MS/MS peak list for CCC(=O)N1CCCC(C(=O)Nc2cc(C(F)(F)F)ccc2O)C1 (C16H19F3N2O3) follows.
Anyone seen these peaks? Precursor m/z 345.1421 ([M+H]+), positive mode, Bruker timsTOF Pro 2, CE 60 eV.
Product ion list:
242.0800:4[C14H12NO3+] 200.0320:4[C9H5F3NO+] 148.0375:3[C6H5F3N+] 112.0762:64[C6H10NO+] 94.0661:3 84.0813:100[C5H10N+] 69.0704:5[C5H9+]
